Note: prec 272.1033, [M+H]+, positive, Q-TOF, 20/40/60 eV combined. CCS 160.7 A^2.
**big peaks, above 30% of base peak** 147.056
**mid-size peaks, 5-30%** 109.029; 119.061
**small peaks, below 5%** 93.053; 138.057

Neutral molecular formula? C14H13N3O3
Report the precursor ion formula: C14H14N3O3+
Peak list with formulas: 147.056 C8H7N2O+, 138.057 C7H8NO2+, 119.061 C7H7N2+, 109.029 C6H5O2+
Number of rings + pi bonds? 10
Detected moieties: amide, benzene ring, furan, imidazole
Structure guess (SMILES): Cc1ccoc1C(=O)NCc1ccc2[nH]c(=O)[nH]c2c1
